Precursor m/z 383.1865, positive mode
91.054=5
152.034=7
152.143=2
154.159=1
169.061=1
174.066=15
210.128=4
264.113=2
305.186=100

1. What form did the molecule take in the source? [M+H-H2O]+
2. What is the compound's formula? C24H24N4O2
3. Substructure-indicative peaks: 91.054 = benzyl/tropylium
4. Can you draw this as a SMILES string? c1ccccc1C(O)CN(Cc1ccccc1)C(=O)CCc1nc2ncccc2[nH]1
5. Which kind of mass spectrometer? Orbitrap ID-X
6. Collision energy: 30% (normalized)
